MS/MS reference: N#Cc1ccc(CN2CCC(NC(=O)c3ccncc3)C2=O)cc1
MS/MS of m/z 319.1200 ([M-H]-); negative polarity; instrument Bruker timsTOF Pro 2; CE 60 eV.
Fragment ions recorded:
dominant (over 30%): 97.0406 [C4H5N2O-]	116.0504 [C8H6N-]
intermediate (5 to 30%): 78.0345 [C5H4N-]	147.0578 [C8H7N2O-]
Ion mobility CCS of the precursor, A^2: 178.6
